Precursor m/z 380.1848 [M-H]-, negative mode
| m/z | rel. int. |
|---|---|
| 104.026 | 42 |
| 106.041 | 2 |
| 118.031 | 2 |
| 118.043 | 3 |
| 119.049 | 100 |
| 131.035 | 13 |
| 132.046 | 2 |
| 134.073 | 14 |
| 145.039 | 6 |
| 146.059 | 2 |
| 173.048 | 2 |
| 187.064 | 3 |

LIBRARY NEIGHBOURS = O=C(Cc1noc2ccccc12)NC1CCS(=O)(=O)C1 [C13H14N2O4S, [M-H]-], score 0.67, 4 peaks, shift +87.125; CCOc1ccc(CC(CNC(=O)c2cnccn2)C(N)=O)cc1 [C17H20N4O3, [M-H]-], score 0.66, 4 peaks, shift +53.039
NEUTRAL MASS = 381.1913
CANDIDATE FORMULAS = C12H28F4N5O2P (+1.1 ppm), C17H36NO2PS2 (-1.1 ppm), C19H23N7O2 (+2.0 ppm); 56 CHNOPSFCl formulas within 10 ppm
FORMULA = C19H23N7O2
PRECURSOR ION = C19H22N7O2-
SMILES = CN(C)C(=O)Nc1cccc(CNC(=O)c2cn(C)nc2-c2cnn(C)c2)c1
INSTRUMENT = Bruker timsTOF Pro 2
COLLISION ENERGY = 60 eV
CCS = 195.3
